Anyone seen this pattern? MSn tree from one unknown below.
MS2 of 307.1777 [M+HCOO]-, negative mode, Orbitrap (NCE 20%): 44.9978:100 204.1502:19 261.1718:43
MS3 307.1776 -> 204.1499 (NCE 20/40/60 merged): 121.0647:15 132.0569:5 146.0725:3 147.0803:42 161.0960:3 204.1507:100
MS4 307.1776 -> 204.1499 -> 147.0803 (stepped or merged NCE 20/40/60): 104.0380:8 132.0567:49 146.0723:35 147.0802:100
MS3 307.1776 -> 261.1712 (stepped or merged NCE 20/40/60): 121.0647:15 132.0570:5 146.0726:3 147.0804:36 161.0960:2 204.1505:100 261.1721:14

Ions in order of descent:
C15H23N4O3- -(C3H5NO3)-> C12H18N3- -(C4H9)-> C8H9N3-
C15H23N4O3- -(CH2O2)-> C14H21N4O-
1. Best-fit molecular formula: C14H22N4O
2. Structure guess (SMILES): CNC(=O)Nc1cnc(N2CCCCC2C)c(C)c1
